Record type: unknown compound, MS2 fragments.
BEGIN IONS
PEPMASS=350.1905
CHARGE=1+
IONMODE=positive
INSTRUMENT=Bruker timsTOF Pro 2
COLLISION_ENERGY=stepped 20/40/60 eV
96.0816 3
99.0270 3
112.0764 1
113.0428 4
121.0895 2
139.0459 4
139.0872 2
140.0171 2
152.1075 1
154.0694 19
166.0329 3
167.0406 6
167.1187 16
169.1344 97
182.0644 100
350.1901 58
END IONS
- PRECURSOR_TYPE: [M+H]+
- What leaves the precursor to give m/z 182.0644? C9H16N2O
- Which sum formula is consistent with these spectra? C18H27N3O2S
- Functional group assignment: amide; lactam; piperidine; thiazole
- Give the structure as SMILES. C12(CCN(C)C1=O)CCN(C(=O)Cc1nc(C(C)C)c(C)s1)CC2
